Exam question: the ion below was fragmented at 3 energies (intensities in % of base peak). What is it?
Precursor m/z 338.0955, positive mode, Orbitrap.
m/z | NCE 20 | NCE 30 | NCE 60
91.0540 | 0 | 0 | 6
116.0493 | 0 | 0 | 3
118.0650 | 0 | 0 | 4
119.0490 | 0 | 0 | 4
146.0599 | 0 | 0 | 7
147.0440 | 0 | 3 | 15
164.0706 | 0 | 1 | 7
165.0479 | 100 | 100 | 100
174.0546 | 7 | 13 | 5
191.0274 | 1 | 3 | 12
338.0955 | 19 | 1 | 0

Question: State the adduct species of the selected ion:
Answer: [M+H]+
Question: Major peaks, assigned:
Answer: 191.0274 C9H7N2OS+; 174.0546 C10H8NO2+; 165.0479 C8H9N2S+
Question: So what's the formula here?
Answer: C18H15N3O2S
Question: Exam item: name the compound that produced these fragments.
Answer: 2-(5-methyl-1,2-benzisoxazol-3-yl)-N-(6-methyl-1,3-benzothiazol-2-yl)acetamide
Question: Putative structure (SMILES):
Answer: Cc1ccc2nc(NC(=O)Cc3noc4ccc(C)cc34)sc2c1
